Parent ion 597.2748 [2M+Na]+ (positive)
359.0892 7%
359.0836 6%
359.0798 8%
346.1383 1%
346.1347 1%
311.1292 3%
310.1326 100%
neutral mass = 287.1434
formula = C16H18FN3O
rdbe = 9
instrument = Bruker timsTOF Pro 2
collision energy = 40 eV
ccs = 257.3
